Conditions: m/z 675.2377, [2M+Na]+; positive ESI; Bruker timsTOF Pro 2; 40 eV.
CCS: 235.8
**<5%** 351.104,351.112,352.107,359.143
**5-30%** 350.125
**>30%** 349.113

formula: C14H22N4OS2
fragments: 349.113 C14H22N4NaOS2+
